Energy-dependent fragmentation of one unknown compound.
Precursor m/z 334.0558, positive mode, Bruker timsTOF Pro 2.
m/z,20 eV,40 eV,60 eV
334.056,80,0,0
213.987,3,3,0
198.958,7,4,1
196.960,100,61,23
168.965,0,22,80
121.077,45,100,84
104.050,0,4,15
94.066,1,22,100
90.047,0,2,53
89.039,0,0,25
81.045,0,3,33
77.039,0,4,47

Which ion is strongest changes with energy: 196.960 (C8H6BrO+) at the low end, 94.066 (C6H8N+) at the high end.
Which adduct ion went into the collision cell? [M+H]+. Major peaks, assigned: 196.960 C8H6BrO+, 168.965 C7H6Br+, 121.077 C7H9N2+, 104.050 C7H6N+, 94.066 C6H8N+, 90.047 C7H6+, 89.039 C7H5+, 81.045 C4H5N2+. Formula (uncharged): C15H16BrN3O. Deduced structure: Cc1ccc(C(=O)NC2CCc3[nH]ncc3C2)cc1Br.
